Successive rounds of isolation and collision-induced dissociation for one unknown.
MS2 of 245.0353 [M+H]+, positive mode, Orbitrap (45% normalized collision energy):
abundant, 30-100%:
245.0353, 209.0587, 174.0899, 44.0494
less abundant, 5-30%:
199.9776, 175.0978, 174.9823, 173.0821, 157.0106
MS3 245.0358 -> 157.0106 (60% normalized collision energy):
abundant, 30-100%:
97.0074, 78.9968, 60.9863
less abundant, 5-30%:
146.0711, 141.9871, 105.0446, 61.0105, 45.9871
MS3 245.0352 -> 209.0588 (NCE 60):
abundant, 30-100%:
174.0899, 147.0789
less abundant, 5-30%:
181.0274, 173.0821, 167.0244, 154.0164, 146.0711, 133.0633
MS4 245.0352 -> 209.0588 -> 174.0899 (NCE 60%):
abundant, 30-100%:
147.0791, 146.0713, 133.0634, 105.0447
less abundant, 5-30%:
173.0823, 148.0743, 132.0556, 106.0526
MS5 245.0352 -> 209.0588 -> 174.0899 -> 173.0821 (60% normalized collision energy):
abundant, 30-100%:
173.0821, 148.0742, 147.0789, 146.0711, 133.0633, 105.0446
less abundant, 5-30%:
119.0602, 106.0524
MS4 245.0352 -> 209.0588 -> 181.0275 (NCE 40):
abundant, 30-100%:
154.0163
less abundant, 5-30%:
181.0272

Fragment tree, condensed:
C9H11Cl2N4+ -(ClH)-> C9H10ClN4+ -(Cl)-> C9H10N4+ -(H)-> C9H9N4+
C9H11Cl2N4+ -(ClH)-> C9H10ClN4+ -(C2H4)-> C7H6ClN4+
- Molecular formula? C9H10Cl2N4
- What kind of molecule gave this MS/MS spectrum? Benzene and substituted derivatives / Halobenzenes
- SMILES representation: Nc1cc(Cl)c(NC2=NCCN2)c(Cl)c1
- Name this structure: apraclonidine
